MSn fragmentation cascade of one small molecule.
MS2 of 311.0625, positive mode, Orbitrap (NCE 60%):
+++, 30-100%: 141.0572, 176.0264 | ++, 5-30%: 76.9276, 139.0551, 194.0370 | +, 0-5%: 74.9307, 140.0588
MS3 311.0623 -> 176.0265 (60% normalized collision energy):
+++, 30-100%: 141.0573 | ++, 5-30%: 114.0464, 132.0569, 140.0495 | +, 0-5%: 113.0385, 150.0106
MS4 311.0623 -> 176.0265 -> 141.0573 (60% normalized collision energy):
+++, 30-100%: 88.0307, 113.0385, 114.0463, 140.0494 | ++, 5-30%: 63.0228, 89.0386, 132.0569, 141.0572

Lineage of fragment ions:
C14H16ClN2O2S+ -(C4H9NO2S)-> C10H7ClN+ -(Cl)-> C10H7N+
- Which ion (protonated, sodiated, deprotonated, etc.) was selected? [M+H]+
- What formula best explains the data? C14H15ClN2O2S
- SMILES: O=S1(=O)CCC(NCc2ccc(Cl)c3cccnc23)C1
